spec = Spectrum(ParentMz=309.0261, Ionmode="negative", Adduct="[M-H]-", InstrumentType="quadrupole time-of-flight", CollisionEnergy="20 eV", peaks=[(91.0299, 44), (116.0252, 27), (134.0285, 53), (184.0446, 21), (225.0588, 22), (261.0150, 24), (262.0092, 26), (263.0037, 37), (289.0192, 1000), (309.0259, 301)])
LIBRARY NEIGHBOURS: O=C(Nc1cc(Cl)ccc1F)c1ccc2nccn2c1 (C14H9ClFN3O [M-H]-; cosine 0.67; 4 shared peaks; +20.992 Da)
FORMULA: C12H8F2N4O2S
GROUPS: sulfonamide, benzene ring, pyridine, aryl fluoride
SMILES: O=S(=O)(Nc1nc2ccccn2n1)c1c(F)cccc1F
